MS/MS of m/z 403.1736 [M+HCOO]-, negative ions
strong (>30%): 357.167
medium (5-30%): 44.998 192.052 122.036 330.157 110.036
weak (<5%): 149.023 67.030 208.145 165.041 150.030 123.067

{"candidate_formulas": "C17H22N6O3 (+0.2 ppm), C15H31ClO7 (-1.2 ppm), C14H23FN6O4 (-3.0 ppm), C14H29ClF2N4S (-4.3 ppm); 32 CHNOPSFCl formulas within 5 ppm", "formula": "C17H22N6O3", "fragments": "357.167 C17H21N6O3-; 330.157 C16H20N5O3-; 192.052 C7H6N5O2-", "neutral_losses": "CH2O2 (formic acid from the adduct) to 357.167", "smiles": "O=C(Cn1ncn2nccc2c1=O)NC1CC(=O)N(C2CCCCC2)C1", "name": "N-(1-cyclohexyl-5-oxopyrrolidin-3-yl)-2-{4-oxo-4H,5H-pyrazolo[1,5-d][1,2,4]triazin-5-yl}acetamide", "instrument": "Orbitrap ID-X", "collision_energy": "NCE 20"}
